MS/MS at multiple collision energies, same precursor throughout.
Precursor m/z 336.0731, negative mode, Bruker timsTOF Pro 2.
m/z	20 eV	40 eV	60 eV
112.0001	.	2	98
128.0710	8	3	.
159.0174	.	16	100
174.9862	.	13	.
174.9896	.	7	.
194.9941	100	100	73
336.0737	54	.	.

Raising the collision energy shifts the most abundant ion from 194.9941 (C6H3ClF3N2-) to 159.0174 (C6H2F3N2-).
adduct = [M-H]-
fragments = 194.9941 C6H3ClF3N2-; 174.9862 C6H2ClF2N2-; 159.0174 C6H2F3N2-
formula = C13H15ClF3N3O2
smiles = O=C(CCNc1ncc(C(F)(F)F)cc1Cl)N1CCOCC1
